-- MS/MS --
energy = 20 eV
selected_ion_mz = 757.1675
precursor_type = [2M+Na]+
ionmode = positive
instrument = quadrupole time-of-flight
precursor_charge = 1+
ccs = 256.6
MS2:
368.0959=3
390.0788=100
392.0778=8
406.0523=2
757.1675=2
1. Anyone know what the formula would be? C17H18FNO5S
